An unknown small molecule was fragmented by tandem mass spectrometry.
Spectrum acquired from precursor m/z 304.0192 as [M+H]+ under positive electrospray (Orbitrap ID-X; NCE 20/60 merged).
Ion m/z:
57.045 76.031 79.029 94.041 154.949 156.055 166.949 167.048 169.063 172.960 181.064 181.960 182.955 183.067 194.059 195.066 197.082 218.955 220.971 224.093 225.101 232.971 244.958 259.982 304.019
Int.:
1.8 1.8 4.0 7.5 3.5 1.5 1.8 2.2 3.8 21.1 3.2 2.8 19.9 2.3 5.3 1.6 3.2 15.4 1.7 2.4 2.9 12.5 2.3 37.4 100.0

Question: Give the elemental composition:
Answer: C12H10BrN5
Question: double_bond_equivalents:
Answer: 10
Question: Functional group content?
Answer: aniline nitrogen; benzene ring; pyrazole; pyrimidine; aryl bromide
Question: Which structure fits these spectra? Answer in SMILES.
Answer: CNc1ncnc2c1cnn2-c1cccc(Br)c1
